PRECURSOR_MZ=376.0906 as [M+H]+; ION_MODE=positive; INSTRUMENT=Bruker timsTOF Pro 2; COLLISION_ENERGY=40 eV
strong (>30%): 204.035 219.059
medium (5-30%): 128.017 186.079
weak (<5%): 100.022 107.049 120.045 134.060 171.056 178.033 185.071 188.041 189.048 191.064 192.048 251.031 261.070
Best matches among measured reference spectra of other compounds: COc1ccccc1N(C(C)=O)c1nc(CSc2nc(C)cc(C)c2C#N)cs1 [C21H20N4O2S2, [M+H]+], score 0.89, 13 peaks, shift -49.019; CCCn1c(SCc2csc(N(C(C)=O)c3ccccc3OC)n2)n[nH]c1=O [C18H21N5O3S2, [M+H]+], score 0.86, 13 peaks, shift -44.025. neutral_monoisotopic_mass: 375.0824. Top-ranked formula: C16H17N5O2S2. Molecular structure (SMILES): c1(SCc2csc(N(C(C)=O)c3ccccc3OC)n2)nncn1C.
